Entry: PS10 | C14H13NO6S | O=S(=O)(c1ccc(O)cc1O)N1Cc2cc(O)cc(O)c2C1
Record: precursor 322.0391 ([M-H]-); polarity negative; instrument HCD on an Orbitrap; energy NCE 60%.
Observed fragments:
mass/charge,int,assignment
41.003,0.07,
65.039,0.49,C5H5-
67.018,0.28,
69.034,0.06,
97.029,0.04,
109.029,1.00,C6H5O2-
123.008,0.06,
172.991,0.13,C6H5O4S-
